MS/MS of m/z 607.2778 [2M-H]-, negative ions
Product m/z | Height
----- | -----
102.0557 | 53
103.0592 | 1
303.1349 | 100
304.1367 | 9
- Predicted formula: C16H20N2O4
- Formula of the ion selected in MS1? C32H39N4O8-
- 2D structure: CCC(NC(=O)Cc1ccc(N2CCCC2=O)cc1)C(=O)O
- Which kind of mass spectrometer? Bruker timsTOF Pro 2
- CE: 40 eV
- CCS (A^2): 234.9
